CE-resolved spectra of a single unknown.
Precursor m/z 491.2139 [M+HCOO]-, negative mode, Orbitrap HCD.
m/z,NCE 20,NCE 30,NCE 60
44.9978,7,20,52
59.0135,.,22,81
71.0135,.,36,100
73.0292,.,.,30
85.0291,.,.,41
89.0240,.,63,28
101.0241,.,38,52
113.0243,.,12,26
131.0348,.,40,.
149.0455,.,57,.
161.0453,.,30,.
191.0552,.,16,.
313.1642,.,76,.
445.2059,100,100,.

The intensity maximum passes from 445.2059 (C21H33O10-) at low energy to 71.0135 (C3H3O2-) at high energy.
{"fragments": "445.2059 C21H33O10-, 313.1642 C16H25O6-, 191.0552 C7H11O6-, 161.0453 C6H9O5-, 149.0455 C5H9O5-, 131.0348 C5H7O4-, 113.0243 C5H5O3-, 101.0241 C4H5O3-", "formula": "C21H34O10", "class": "Terpene glycosides", "smiles": "C1(O)C(O)C(COC2OCC(O)C(O)C2O)OC(OCC2=CCC3CC2C3(C)C)C1O", "name": "[(1S,5R)-6,6-Dimethylbicyclo[3.1.1]hept-2-en-2-yl]methyl 6-O-alpha-L-arabinopyranosyl-beta-D-glucopyranoside", "reported_from": "Rhodiola sacra, Rhodiola chrysanthemifolia, Rhodiola sachalinensis, Rhodiola rosea"}
